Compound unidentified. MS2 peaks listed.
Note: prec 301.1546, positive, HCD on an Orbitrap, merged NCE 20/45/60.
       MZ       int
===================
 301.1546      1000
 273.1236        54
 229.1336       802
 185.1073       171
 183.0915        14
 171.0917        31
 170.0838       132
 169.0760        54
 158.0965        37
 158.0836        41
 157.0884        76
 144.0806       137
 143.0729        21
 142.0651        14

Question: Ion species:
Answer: [M+H]+
Question: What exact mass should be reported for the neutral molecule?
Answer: 300.1474
Question: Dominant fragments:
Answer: 229.1336 C14H17N2O+; 185.1073 C12H13N2+; 170.0838 C11H10N2+; 157.0884 C11H11N+; 144.0806 C10H10N+
Question: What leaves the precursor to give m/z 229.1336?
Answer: C3H4O2
Question: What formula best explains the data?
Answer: C17H20N2O3
Question: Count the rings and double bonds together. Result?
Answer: 9
Question: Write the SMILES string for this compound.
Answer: CCOC(=O)c1cnc2ccc(C)cc2c1N1CCOCC1
